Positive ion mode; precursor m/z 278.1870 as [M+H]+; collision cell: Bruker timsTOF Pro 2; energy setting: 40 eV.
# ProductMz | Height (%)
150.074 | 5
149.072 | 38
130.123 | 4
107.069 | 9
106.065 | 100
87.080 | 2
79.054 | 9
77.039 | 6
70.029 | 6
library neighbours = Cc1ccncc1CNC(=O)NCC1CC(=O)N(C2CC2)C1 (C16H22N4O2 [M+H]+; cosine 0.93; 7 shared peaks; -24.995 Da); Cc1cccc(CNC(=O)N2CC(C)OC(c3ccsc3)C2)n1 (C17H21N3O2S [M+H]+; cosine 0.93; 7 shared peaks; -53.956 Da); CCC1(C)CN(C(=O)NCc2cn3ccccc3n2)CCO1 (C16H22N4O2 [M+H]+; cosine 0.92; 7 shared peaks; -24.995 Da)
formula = C15H23N3O2
fragments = 149.072 C8H9N2O+; 106.065 C7H8N+; 79.054 C6H7+
rdbe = 6
smiles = CCC1(C)CN(C(=O)NCc2cccc(C)n2)CCO1
name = 2-ethyl-2-methyl-N-[(6-methylpyridin-2-yl)methyl]morpholine-4-carboxamide
